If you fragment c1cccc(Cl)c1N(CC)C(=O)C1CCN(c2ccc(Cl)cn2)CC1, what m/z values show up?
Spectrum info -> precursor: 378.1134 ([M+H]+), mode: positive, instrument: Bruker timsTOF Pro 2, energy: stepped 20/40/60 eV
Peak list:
Mass | 111.9953 | 126.0113 | 129.0218 | 131.0626 | 141.0221 | 154.0070 | 167.0380 | 179.0386 | 193.0538 | 195.0692 | 205.0536 | 223.0643 | 250.1005 | 378.1146
abundance | 7.8 | 6.5 | 3.6 | 2.3 | 66.2 | 5.9 | 14.2 | 2.8 | 13.2 | 31.0 | 7.0 | 100.0 | 3.3 | 55.3
ann | C5H3ClN+ | C6H5ClN+ | C5H6ClN2+ | - | C6H6ClN2+ | C7H5ClNO+ | C8H8ClN2+ | - | - | C10H12ClN2+ | C11H10ClN2+ | - | C14H17ClNO+ | C19H22Cl2N3O+
Collision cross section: 186.4
